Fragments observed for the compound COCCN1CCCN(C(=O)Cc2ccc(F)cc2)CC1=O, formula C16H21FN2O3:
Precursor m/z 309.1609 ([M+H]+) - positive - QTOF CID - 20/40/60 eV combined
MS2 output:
70.065; 11 = C4H8N+ / 83.029; 6 / 88.076; 27 = C4H10NO+ / 102.092; 42 = C5H12NO+ / 109.045; 76 = C7H6F+ / 113.071; 4 = C5H9N2O+ / 140.095; 35 = C7H12N2O+ / 141.102; 39 = C7H13N2O+ / 145.134; 31 = C7H17N2O+ / 173.129; 100 = C8H17N2O2+ / 277.135; 74 = C15H18FN2O2+ / 309.161; 24 = C16H22FN2O3+
CCS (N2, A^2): 166.1
